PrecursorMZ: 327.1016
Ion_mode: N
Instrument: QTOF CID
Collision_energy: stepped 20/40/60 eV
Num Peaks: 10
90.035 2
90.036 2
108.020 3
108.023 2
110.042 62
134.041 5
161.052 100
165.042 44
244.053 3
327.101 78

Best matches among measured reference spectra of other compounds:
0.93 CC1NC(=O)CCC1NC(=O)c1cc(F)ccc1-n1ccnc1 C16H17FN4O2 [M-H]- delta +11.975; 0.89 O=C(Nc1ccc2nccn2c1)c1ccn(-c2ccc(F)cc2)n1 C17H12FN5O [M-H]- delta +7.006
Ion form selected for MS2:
[M-H]-
Which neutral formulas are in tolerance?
C12H22FO7P (+0.5 ppm), C15H13FN6O2 (+1.4 ppm), C12H19F3N2O3S (+6.2 ppm), C10H22ClN4O4P (+6.6 ppm); 67 CHNOPSFCl formulas within 10 ppm
Which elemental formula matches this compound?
C15H13FN6O2
Main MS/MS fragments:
244.053 C12H7FN3O2-; 165.042 C6H5N4O2-; 161.052 C9H6FN2-
Detected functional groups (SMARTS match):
amide; benzene ring; pyrazole; aryl fluoride
Structure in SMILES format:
O=C(CNC(=O)c1ccn(-c2cccc(F)c2)n1)Nc1cn[nH]c1
